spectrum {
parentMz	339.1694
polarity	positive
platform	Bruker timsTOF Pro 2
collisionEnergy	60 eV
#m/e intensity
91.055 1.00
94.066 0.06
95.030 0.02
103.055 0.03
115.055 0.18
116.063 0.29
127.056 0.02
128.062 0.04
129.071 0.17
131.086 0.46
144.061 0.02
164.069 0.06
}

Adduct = [M+H-H2O]+
Precursor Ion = C20H23N2O3+
Formula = C20H24N2O4
Rdbe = 10
Smiles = Cc1ccc(OCc2ccc(C(=O)N3CCOC4CNCC43)o2)c(C)c1
Name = (4aR,7aS)-4-{5-[(2,4-dimethylphenoxy)methyl]furan-2-carbonyl}-octahydropyrrolo[3,4-b][1,4]oxazine
